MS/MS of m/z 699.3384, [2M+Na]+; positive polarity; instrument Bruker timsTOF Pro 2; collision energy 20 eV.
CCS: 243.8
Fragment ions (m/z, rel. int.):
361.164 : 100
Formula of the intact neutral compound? C19H22N4O2. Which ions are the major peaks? 361.164 C19H22N4NaO2+.
